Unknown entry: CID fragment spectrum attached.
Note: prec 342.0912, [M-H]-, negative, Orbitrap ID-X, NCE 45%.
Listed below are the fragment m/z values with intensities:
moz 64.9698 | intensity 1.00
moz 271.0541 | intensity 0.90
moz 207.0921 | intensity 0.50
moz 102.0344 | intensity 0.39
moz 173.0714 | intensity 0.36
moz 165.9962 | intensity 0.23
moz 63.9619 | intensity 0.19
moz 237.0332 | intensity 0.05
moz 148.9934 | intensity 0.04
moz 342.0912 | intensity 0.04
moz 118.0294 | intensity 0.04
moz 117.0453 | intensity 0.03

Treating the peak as [M-H]- leaves a neutral of 342.0912 + 1.0073 = 343.0985 Da.
Tolerance 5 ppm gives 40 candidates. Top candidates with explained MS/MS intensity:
C9H21N5O5S2 +0.2 ppm, 71%
C11H18N7O2PS +1.3 ppm, 99%
C17H17N3O3S -1.7 ppm, 100%
C10H14FN9O2S +2.8 ppm, 99%
C10H23ClN5O2PS -4.0 ppm, 71%
Result: C17H17N3O3S (-1.7 ppm, RDBE 11). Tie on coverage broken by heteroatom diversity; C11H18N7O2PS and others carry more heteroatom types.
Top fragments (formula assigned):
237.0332 C10H9N2O3S-, loss of C7H7N
173.0714 C10H9N2O-, loss of C7H7NO2S
165.9962 C7H4NO2S-, loss of C10H12N2O
148.9934 C7H3NOS-, loss of C10H13N2O2
64.9698 HO2S-, loss of C17H15N3O
63.9619 O2S-, loss of C17H16N3O
Give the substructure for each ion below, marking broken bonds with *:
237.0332 *S(=O)(=O)c1cccc(-c2nnc(CC)o2)c1
173.0714 *c1cccc(-c2nnc(CC)o2)c1
165.9962 *CNS(=O)(=O)c1cccc(*)c1
These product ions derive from CCc1nnc(-c2cccc(S(=O)(=O)NCc3ccccc3)c2)o1, molecular formula C17H17N3O3S.
